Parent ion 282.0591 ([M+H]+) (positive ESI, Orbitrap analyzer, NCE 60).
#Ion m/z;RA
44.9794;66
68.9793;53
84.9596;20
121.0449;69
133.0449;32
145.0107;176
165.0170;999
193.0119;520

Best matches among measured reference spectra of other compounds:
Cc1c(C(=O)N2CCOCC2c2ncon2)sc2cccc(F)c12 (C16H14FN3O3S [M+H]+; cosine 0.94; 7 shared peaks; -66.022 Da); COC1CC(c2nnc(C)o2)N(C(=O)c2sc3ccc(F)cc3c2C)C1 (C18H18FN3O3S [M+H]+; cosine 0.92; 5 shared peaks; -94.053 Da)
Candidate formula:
C13H12FNO3S
Annotate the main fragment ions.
193.0119 C10H6FOS+, 165.0170 C9H6FS+, 145.0107 C9H5S+
Ring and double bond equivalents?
8
Compound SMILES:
Cc1c(C(=O)NC(C)C(=O)O)sc2ccc(F)cc12
